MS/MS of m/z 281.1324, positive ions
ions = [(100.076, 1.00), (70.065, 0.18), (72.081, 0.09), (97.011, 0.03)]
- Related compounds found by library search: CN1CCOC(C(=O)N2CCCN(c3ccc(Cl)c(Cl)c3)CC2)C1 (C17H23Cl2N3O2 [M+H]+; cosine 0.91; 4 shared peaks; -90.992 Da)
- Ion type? [M+H]+
- Monoisotopic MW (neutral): 280.1245
- Formula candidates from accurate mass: C12H14F2N6 (+1.2 ppm), C14H20N2O2S (+2.1 ppm), C9H15F3N6O (-2.9 ppm), C12H25O3PS (-3.9 ppm), C16H18F2O2 (-8.4 ppm); 23 CHNOPSFCl formulas within 10 ppm
- Neutral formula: C14H20N2O2S
- Telltale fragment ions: 100.076 = methylene-morpholinium, 70.065 = pyrrolinium (proline/pyrrolidine immonium)
- Groups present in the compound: amide; tertiary amine; morpholine; pyrrolidine; thiophene
- What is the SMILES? O=C(CN1CCOCC1)N1CCCC1c1cccs1
- Instrument: Bruker timsTOF Pro 2
- Collision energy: 60 eV
- CCS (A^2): 162.0
